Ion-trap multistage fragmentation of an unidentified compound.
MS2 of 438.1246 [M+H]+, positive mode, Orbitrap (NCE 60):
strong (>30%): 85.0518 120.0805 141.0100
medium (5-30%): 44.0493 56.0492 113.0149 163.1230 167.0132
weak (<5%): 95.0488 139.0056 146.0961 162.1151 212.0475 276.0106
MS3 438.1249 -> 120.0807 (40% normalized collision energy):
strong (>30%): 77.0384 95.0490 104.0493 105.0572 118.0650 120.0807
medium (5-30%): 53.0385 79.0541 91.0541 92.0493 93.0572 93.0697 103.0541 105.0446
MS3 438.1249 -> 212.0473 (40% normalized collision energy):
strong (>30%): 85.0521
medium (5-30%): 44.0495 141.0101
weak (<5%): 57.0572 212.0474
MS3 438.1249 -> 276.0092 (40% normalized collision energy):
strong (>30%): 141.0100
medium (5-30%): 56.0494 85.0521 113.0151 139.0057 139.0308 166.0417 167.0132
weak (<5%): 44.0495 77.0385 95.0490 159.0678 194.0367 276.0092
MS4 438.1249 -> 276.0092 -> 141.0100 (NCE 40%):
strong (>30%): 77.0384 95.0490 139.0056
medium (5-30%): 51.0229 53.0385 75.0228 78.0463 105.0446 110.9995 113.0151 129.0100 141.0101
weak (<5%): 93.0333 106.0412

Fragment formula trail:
C20H25ClN3O4S+ -(C12H15ClN2O4S)-> C8H10N+
C20H25ClN3O4S+ -(C10H14N2O2S)-> C10H11ClNO2+
C20H25ClN3O4S+ -(C10H14N2)-> C10H11ClNO4S+ -(C3H5NO3S)-> C7H6ClO+
Question: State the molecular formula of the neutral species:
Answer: C20H24ClN3O4S
Question: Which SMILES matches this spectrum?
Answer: C1CN(c2ccccc2)CCN1S(=O)(=O)CCNC(=O)COc1ccc(Cl)cc1
